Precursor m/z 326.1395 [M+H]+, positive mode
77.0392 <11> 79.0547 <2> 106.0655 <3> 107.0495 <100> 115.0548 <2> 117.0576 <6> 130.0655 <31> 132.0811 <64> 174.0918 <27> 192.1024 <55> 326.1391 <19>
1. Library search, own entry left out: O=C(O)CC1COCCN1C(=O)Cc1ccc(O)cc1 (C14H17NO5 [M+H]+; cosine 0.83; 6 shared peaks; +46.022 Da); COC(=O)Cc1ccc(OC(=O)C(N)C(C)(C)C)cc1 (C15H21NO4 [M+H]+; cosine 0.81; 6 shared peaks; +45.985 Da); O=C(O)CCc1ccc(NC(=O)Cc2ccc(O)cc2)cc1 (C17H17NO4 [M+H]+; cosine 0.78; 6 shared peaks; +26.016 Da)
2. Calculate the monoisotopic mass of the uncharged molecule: 325.1314
3. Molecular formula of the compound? C19H19NO4
4. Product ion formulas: 192.1024 C11H14NO2+, 132.0811 C9H10N+, 107.0495 C7H7O+
5. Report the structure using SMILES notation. N1(C(=O)Cc2ccc(O)cc2)CCC(CC(=O)O)c2ccccc21
6. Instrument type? Bruker timsTOF Pro 2
7. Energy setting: 20/40/60 eV combined
8. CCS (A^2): 174.7
